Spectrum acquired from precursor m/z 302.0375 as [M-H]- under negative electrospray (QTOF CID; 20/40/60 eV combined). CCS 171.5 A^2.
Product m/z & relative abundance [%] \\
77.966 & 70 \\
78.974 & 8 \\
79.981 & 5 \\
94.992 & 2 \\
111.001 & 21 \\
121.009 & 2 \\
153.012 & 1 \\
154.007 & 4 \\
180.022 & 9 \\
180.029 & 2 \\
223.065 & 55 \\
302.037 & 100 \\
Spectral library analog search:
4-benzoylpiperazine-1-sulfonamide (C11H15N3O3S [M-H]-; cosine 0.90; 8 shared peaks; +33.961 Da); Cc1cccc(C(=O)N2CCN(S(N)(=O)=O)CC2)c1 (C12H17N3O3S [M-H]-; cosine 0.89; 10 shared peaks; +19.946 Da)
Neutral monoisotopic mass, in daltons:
303.0444
Suggest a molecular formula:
C11H14ClN3O3S
Ion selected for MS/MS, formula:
C11H13ClN3O3S-
Write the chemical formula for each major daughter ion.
223.065 C11H12ClN2O-, 111.001 C6H4Cl-, 77.966 NO2S-
Write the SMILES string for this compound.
NS(=O)(=O)N1CCN(C(=O)c2ccc(Cl)cc2)CC1
